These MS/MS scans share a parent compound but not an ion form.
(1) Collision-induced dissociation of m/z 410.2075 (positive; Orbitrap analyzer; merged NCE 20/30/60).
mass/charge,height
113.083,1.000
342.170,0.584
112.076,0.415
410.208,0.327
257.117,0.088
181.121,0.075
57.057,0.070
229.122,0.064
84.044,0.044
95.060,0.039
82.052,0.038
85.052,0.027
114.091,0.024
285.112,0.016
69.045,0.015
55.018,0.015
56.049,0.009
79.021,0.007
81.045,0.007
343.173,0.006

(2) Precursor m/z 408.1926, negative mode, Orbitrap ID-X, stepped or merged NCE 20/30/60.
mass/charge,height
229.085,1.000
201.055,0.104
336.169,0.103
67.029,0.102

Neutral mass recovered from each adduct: 409.2002 from 410.2075 as [M+H]+; 409.1999 from 408.1926 as [M-H]-.
Q: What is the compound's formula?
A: C23H27N3O4
Q: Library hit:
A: N-[3-(1H-imidazol-1-yl)propyl]-2-[(4-methyl-6-oxo-7,8,9,10-tetrahydro-6H-benzo[c]chromen-3-yl)oxy]propanamide
Q: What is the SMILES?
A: Cc1c(OC(C)C(=O)NCCCn2ccnc2)ccc2c3c(c(=O)oc12)CCCC3
